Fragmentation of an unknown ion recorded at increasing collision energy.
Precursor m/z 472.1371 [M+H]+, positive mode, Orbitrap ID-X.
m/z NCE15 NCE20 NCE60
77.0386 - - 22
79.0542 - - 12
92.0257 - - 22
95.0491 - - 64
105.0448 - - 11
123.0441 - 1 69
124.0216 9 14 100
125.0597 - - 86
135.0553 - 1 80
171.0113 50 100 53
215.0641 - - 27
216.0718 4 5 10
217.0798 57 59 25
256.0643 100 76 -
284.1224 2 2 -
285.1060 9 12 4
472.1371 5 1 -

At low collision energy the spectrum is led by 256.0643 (C11H14NO4S+); at high energy, 124.0216 (C6H6NS+) takes over.
formula: C23H25N3O4S2
name: BI-6C9
smiles: COc1ccc(S(=O)(=O)NCCCC(=O)Nc2ccc(Sc3ccc(N)cc3)cc2)cc1
